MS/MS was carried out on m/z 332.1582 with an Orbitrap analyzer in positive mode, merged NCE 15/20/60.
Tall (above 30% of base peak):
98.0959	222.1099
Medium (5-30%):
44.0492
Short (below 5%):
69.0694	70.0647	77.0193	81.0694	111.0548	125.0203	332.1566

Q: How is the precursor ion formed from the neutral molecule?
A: [M+H]+
Q: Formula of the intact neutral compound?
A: C15H20F3N3O2
Q: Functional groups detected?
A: amide, piperidine, pyrimidine, trifluoromethyl
Q: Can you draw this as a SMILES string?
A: Cc1cnc(OCC2CCCN(C(=O)CCC(F)(F)F)C2)nc1
